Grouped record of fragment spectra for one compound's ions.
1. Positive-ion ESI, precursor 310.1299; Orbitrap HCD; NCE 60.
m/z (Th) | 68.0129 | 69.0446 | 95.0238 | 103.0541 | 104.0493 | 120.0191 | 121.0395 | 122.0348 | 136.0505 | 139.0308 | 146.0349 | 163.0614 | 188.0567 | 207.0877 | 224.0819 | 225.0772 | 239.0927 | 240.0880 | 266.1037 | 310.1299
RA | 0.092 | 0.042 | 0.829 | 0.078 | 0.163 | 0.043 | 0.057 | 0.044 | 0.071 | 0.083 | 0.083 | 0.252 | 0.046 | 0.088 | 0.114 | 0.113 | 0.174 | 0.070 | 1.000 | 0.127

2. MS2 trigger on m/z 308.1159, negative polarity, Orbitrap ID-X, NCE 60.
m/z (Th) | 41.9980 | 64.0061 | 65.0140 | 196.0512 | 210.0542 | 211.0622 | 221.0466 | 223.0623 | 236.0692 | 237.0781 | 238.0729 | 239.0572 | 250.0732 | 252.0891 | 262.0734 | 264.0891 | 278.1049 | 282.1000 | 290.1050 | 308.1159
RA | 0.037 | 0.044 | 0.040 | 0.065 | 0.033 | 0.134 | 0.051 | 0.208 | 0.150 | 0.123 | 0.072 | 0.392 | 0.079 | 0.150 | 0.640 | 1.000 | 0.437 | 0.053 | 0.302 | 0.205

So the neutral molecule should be 309.1226 from 310.1299 as [M+H]+, 309.1232 from 308.1159 as [M-H]-.
Formula	C16H15N5O2
Fragments	from the [M+H]+ precursor, 266.1037 C14H12N5O+; 240.0880 C12H10N5O+; 225.0772 C12H9N4O+; 188.0567 C8H6N5O+
Smiles	O=c1nc(-c2ccccc2)[nH]c2nc(N3CCOCC3)ncc12
